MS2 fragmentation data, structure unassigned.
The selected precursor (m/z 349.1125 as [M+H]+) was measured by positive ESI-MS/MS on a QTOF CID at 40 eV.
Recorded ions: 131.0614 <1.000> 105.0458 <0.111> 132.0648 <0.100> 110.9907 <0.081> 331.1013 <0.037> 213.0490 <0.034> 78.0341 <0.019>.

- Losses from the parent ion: H2O (water) to 331.1013
- What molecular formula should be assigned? C19H16N4OS
- Compound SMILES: N(Cc1cn2ccccc2n1)c1ccccc1NC(=O)c1cccs1
- Which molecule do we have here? N-{2-[({imidazo[1,2-a]pyridin-2-yl}methyl)amino]phenyl}thiophene-2-carboxamide
